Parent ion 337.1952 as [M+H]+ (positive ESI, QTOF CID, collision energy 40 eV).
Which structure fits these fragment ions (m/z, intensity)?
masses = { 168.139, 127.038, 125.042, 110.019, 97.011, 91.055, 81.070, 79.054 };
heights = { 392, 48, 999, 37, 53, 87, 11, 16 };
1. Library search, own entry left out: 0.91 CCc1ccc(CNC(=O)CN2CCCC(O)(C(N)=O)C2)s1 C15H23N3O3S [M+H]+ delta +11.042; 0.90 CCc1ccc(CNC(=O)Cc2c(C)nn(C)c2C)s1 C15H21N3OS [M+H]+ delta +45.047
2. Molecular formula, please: C18H28N2O2S
3. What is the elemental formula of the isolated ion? C18H29N2O2S+
4. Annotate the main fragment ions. 168.139 C10H18NO+, 125.042 C7H9S+, 110.019 C6H6S+, 97.011 C5H5S+, 91.055 C7H7+
5. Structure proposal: CCc1ccc(CNC(=O)CN2CCC3(CCOCC3)CC2)s1
6. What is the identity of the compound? N-[(5-ethylthiophen-2-yl)methyl]-2-{3-oxa-9-azaspiro[5.5]undecan-9-yl}acetamide
